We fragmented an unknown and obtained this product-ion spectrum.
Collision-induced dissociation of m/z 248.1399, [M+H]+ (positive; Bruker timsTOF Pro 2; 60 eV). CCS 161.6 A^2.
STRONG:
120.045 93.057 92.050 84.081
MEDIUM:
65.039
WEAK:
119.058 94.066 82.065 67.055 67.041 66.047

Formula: C13H17N3O2
Name: N-(2-oxoazepan-3-yl)-2-(pyridin-3-yl)acetamide
Smiles: O=C(Cc1cccnc1)NC1CCCCNC1=O
